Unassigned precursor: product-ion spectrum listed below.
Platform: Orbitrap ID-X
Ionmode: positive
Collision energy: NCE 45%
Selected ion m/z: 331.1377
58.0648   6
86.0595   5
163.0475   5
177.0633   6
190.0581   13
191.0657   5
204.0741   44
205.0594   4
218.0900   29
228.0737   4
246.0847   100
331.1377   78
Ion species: [M+H]+
Molecular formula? C14H17F3N4O2
Structure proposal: O=C(NC1CC1)C1CN(c2cc(C(F)(F)F)nc(C)n2)CCO1
